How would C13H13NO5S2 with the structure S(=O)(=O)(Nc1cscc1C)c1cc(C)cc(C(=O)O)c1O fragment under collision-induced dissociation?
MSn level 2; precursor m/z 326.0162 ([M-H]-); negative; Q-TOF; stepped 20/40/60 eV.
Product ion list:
Product m/z|I|ion
326.016|1.000|C13H12NO5S2-
282.027|0.299|C12H12NO3S2-
213.995|0.036|
166.027|0.038|
150.032|0.200|C8H6O3-
122.037|0.352|C7H6O2-
107.050|0.021|C7H7O-
106.043|0.077|C7H6O-
CCS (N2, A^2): 166.6
